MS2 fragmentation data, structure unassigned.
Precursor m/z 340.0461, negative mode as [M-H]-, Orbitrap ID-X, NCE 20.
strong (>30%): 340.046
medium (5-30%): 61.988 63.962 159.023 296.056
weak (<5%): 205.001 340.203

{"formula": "C15H13F2NO4S", "smiles": "O=C(O)c1cccc(CNS(=O)(=O)c2ccc(C(F)F)cc2)c1"}
